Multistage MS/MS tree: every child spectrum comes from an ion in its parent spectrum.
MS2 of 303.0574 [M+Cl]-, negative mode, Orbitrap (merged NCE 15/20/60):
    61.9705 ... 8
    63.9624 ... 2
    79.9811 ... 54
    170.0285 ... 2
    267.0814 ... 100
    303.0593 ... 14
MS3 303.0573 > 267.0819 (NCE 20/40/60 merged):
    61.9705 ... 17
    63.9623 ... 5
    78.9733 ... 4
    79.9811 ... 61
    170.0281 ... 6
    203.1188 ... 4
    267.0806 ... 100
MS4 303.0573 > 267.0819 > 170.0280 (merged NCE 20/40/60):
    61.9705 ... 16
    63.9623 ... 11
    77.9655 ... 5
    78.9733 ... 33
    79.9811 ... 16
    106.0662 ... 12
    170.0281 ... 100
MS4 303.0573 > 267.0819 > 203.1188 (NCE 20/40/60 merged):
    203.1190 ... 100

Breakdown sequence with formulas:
C12H16ClN2O3S- -(ClH)-> C12H15N2O3S- -(C5H7NO)-> C7H8NO2S-
formula: C12H16N2O3S
smiles: Cc1ccc(S(N)(=O)=O)c(C(=O)NCC2CC2)c1
